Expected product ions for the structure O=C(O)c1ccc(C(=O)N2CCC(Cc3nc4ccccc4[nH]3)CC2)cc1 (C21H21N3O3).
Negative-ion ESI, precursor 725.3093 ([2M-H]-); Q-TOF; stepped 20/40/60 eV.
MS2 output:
Intense [> 30 %]	362.153
Faint [≤ 5 %]	120.045 197.108
Collision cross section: 261.4
